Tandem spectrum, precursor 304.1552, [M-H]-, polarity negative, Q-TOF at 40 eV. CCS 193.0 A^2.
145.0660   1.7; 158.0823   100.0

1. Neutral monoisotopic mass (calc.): 305.1627
2. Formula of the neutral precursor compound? C17H23NO4
3. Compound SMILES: CCc1ccc(CC(=O)N(CC(=O)O)C2CCOCC2)cc1
